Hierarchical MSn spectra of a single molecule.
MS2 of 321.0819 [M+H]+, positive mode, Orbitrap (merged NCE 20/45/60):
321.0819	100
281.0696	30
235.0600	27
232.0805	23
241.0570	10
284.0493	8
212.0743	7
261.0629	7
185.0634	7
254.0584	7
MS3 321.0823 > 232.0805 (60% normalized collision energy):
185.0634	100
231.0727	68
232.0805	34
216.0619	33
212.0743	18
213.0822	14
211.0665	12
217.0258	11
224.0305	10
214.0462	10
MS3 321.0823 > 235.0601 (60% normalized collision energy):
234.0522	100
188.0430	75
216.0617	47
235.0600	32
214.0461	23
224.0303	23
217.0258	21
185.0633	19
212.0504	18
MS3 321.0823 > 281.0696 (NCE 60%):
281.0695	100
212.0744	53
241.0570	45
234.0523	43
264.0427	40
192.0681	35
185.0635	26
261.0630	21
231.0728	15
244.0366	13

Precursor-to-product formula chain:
C14H11F6N2+ -(CHF4)-> C13H10F2N2+
C14H11F6N2+ -(CH3F3N)-> C13H8F3N+
C14H11F6N2+ -(F2H2)-> C14H9F4N2+
FORMULA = C14H10F6N2
SMILES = c1(N)ccc(-c2ccc(N)cc2C(F)(F)F)c(C(F)(F)F)c1
